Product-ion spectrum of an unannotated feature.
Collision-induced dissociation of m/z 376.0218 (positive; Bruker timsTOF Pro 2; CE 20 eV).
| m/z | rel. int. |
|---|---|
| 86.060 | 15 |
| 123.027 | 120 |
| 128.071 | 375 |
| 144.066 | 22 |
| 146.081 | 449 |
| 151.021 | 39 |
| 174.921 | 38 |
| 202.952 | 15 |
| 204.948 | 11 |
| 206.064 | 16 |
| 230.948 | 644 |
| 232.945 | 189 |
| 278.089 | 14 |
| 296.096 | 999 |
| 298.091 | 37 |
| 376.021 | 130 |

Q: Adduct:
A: [M+H]+
Q: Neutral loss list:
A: BrH (hydrogen bromide) to 296.096
Q: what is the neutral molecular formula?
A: C14H18BrNO4S
Q: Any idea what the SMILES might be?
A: O=C(O)CC1CN(C(=O)CCCc2ccc(Br)s2)CCO1
Q: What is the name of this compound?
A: 2-{4-[4-(5-bromothiophen-2-yl)butanoyl]morpholin-2-yl}acetic acid
